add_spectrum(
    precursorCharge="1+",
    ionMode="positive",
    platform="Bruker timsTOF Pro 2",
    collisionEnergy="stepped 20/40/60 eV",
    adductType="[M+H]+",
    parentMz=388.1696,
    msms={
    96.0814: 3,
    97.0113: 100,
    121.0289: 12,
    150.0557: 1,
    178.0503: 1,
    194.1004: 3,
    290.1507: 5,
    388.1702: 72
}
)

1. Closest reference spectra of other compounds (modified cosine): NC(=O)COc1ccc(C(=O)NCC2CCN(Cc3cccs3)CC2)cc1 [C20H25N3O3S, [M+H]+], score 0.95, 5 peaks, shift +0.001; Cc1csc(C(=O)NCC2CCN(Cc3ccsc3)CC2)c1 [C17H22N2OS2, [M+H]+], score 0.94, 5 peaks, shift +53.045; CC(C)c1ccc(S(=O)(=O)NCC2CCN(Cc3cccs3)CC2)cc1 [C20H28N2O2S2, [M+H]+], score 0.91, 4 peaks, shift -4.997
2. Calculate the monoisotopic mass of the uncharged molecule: 387.1617
3. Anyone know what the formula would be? C20H25N3O3S
4. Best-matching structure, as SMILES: NC(=O)COc1ccccc1C(=O)NCC1CCN(Cc2cccs2)CC1
